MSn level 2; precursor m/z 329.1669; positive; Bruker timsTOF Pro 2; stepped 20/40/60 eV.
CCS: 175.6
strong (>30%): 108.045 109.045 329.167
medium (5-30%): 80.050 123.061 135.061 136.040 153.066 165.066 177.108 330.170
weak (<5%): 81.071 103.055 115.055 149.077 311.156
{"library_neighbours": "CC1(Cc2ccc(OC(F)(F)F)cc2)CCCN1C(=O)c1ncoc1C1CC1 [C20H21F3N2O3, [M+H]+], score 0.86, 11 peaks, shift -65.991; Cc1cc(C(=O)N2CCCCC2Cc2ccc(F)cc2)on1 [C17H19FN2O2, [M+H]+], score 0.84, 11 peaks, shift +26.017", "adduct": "[M+H]+", "neutral_mass": "328.1587", "candidate_formulas": "C19H21FN2O2 (+2.8 ppm), C11H26ClFN6S (-4.9 ppm), C15H30Cl2O3 (+7.4 ppm), C13H26ClFN2O4 (+9.5 ppm); 43 CHNOPSFCl formulas within 10 ppm", "formula": "C19H21FN2O2", "precursor_ion": "C19H22FN2O2+", "smiles": "c1(O)cc(C)cc(C(=O)N2CCCC2(C)Cc2cccc(F)c2)n1"}
